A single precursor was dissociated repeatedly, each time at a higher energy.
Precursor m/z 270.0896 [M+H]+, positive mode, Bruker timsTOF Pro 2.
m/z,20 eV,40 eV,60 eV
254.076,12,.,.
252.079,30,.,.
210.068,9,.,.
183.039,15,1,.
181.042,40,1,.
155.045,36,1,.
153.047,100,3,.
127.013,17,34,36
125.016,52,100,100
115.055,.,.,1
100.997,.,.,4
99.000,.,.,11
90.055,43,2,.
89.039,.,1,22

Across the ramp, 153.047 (C9H10Cl+) is the base peak at the low end and 125.016 (C7H6Cl+) at the high end.
Major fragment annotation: 252.079 C13H15ClNO2+; 181.042 C10H10ClO+; 153.047 C9H10Cl+; 125.016 C7H6Cl+; 90.055 C3H8NO2+; 89.039 C7H5+
Molecular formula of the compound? C13H16ClNO3
Structural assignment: c1(Cl)cccc(CC(C)C(=O)NCCC(=O)O)c1
